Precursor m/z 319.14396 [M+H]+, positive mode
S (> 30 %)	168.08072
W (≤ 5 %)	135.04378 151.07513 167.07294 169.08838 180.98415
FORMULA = C20H18N2O2
DIAGNOSTIC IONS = 135.04378 = methylenedioxybenzyl or methoxybenzoyl
SMILES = COc1ccc(C(=O)NN(c2ccccc2)c2ccccc2)cc1
NAME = 4-methoxy-N',N'-diphenylbenzohydrazide
INSTRUMENT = Orbitrap ID-X
COLLISION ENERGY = NCE 30
